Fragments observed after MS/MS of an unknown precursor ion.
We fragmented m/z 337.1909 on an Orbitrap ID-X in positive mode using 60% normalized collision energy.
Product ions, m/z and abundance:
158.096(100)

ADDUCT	[M+H]+
PRECURSOR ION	C21H25N2O2+
FRAGMENTS	158.096 C11H12N+
FORMULA	C21H24N2O2
GROUPS	amide; benzene ring; indole
SMILES	CCOc1ccc(CC(=O)NCc2ccc3c(c2)cc(C)n3C)cc1
